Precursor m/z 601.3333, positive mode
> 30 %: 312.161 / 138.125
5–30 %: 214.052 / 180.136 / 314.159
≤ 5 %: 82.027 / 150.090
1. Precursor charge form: [2M+Na]+
2. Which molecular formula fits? C14H27NO3S
3. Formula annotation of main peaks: 312.161 C14H27NNaO3S+, 214.052 C7H13NNaO3S+, 180.136 C9H19NNaO+, 138.125 C7H17NNa+, 82.027 C2H5NNaO+
4. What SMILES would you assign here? O=C(CS(=O)(=O)C1CCCC1)NC(CC)(CC)CC
5. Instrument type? Bruker timsTOF Pro 2
6. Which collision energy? 60 eV
7. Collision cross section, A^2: 250.4
